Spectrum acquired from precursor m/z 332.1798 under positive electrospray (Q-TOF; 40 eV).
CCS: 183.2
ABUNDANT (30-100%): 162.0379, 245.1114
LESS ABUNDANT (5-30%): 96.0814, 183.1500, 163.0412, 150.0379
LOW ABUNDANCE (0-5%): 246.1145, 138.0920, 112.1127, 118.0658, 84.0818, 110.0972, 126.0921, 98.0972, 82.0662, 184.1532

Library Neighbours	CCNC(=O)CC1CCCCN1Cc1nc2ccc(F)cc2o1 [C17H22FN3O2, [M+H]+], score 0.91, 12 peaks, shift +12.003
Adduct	[M+H]+
Neutral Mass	331.1718
Candidate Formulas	C18H25N3OS (+2.1 ppm), C10H21N9O4 (+2.6 ppm), C23H22FN (-3.3 ppm), C12H27F2N3O3S (-4.8 ppm), C15H29N3OS2 (-8.1 ppm); 34 CHNOPSFCl formulas within 10 ppm
Formula	C18H25N3OS
Precursor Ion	C18H26N3OS+
Fragments	245.1114 C14H17N2S+; 183.1500 C10H19N2O+; 162.0379 C9H8NS+; 150.0379 C8H8NS+; 138.0920 C8H12NO+; 112.1127 C7H14N+; 96.0814 C6H10N+
Smiles	CCNC(=O)CC1CCCCN1Cc1nc2cc(C)ccc2s1
